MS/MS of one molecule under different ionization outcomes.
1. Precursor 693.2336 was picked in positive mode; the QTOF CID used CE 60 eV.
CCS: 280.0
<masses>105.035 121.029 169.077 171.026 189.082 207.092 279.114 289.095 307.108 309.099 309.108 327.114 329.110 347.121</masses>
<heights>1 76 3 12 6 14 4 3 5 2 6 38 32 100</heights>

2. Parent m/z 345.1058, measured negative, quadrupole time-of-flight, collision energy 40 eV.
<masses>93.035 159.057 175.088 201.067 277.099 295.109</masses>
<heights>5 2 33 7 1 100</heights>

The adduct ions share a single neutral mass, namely 346.1132 from 693.2336 as [2M+H]+; 346.1131 from 345.1058 as [M-H]-.
Question: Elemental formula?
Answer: C18H16F2N2O3
Question: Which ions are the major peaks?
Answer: from the [2M+H]+ precursor, 347.121 C18H17F2N2O3+; 329.110 C18H15F2N2O2+; 327.114 C18H16FN2O3+; 307.108 C18H15N2O3+; 207.092 C14H11N2+
Question: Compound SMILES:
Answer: O=C1CCCc2cc(NC(=O)c3ccccc3OC(F)F)ccc2N1
Question: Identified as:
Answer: 2-(difluoromethoxy)-N-(2-oxo-2,3,4,5-tetrahydro-1H-1-benzazepin-7-yl)benzamide
